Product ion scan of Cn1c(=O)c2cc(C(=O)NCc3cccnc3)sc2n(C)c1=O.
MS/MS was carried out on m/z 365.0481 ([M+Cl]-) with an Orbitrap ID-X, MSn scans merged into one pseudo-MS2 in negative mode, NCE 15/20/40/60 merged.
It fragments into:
  61.9877  26%
  78.0349  19% <C5H4N->
  80.9804  7%
  179.9997  12%
  195.0230  100% <C8H7N2O2S->
  329.0701  41% <C15H13N4O3S->
